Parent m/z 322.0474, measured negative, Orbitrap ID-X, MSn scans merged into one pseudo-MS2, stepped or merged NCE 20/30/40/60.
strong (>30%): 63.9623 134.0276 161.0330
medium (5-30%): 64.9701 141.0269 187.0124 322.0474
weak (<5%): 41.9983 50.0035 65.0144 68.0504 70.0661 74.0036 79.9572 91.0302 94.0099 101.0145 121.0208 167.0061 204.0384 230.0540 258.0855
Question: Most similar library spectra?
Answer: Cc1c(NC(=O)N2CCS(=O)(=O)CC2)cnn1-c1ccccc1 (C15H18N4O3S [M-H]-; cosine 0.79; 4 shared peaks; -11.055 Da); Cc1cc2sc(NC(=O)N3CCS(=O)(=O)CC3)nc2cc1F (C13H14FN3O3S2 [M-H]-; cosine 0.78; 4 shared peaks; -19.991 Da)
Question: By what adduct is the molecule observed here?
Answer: [M-H]-
Question: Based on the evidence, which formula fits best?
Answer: C11H12F3N3O3S
Question: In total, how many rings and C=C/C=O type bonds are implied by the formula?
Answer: 6
Question: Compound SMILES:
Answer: FC(F)(F)c1ccc(NC(=O)N2CCS(=O)(=O)CC2)cn1
